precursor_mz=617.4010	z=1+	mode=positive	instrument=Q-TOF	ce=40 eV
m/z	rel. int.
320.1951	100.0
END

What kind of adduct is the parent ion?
[2M+Na]+
Which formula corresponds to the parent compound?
C15H27N3O3
